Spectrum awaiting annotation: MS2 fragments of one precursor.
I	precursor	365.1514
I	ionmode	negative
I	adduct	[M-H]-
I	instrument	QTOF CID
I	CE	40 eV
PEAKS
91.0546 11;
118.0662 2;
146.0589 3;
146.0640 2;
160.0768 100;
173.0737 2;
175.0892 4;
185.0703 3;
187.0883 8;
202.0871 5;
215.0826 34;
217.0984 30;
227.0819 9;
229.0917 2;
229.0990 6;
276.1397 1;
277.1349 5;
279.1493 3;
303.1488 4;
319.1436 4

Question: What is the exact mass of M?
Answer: 366.1580
Question: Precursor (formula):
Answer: C21H21N2O4-
Question: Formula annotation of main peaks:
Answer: 229.0990 C13H13N2O2-; 227.0819 C13H11N2O2-; 217.0984 C12H13N2O2-; 215.0826 C12H11N2O2-; 202.0871 C12H12NO2-; 187.0883 C11H11N2O-; 160.0768 C10H10NO-; 91.0546 C7H7-
Question: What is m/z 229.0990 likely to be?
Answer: C13H13N2O2-
Question: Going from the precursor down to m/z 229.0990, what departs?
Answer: C8H8O2
Question: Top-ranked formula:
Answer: C21H22N2O4
Question: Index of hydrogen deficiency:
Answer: 12
Question: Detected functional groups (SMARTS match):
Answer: carboxylic acid, amide, benzene ring
Question: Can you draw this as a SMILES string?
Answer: CC(=O)N1CCc2cc(C(=O)N(CCc3ccccc3)CC(=O)O)ccc21
